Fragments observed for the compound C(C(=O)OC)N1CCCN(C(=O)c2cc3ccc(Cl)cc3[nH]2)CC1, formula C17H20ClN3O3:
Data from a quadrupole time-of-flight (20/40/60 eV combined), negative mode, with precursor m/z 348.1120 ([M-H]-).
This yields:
# tall [30-100%]
150.012 / 288.091 / 348.112
# medium [5-30%]
149.003 / 164.027
# short [0-5%]
219.033
CCS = 185.1
